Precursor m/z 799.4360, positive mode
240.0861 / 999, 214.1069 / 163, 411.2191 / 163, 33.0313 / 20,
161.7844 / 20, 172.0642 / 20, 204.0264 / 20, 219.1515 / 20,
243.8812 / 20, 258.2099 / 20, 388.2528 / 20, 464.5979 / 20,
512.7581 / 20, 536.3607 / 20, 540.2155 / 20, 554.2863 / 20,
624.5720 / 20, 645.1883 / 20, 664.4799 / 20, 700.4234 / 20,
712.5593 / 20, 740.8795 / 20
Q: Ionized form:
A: [2M+Na]+
Q: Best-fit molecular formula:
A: C19H28N6O3
Q: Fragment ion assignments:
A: 240.0861 C10H11N5NaO+
Q: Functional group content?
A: carboxylic acid; urea; imidazole
Q: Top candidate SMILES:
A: O=C(NC(c1nccn1C)c1nccn1C)NC(C)C1CC(C(=O)O)C1(C)C
Q: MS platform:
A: Bruker timsTOF Pro 2
Q: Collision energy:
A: 60 eV
Q: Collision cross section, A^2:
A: 276.0
